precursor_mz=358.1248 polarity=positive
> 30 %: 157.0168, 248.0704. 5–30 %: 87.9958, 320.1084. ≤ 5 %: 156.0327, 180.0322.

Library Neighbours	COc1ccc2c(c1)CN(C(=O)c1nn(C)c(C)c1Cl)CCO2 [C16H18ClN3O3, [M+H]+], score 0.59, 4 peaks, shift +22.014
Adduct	[M+H]+
Formula	C15H18ClF2N5O
Fragments	157.0168 C6H6ClN2O+
Smiles	Cc1c(Cl)c(C(=O)Nc2cc(C3CCC(F)(F)CC3)n[nH]2)nn1C
Instrument	Bruker timsTOF Pro 2
Collision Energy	60 eV
Ccs	189.2
